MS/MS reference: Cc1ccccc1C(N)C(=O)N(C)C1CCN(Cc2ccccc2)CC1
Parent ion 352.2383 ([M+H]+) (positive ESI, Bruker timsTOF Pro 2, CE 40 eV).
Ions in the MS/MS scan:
strong (>30%): 91.055 [C7H7+] 120.082 [C8H10N+] 172.113 [C12H14N+] 174.129 [C12H16N+]
medium (5-30%): 84.082 [C5H10N+] 146.097 [C10H12N+]
weak (<5%): 93.071 [C7H9+] 105.072 [C8H9+]
Ion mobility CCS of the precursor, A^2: 185.8
